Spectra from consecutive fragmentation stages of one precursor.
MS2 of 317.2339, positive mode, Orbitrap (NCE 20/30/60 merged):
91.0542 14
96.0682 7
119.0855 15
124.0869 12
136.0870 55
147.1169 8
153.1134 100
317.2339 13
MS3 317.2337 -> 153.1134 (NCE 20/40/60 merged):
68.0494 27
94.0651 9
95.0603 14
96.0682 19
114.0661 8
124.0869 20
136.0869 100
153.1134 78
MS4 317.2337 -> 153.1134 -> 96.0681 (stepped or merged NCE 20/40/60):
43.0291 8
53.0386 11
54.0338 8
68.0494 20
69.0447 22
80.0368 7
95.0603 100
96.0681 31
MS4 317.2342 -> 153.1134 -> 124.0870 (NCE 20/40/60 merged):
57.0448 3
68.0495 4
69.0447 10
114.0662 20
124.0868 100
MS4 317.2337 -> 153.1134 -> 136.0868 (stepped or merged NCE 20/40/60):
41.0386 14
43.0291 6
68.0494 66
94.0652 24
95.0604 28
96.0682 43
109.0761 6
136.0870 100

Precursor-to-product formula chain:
C18H29N4O+ -(C11H16O)-> C7H13N4+ -(CH3N)-> C6H10N3+
C18H29N4O+ -(C11H16O)-> C7H13N4+ -(H3N)-> C7H10N3+
1. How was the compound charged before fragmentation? [M+H]+
2. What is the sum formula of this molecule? C18H28N4O
3. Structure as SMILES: Cn1nc(C2CC2)nc1CNC1(CO)C2CC3CC(C2)CC1C3
